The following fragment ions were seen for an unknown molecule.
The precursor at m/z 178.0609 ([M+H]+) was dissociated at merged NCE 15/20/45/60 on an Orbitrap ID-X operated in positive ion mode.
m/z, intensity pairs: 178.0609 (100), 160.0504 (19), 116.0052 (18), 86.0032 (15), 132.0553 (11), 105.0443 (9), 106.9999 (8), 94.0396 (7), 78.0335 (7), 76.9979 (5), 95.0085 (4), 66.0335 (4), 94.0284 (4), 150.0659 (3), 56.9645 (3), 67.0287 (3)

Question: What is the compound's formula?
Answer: C8H7N3O2
Question: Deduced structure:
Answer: Cc1c(C(=O)O)cnc2ccnn12
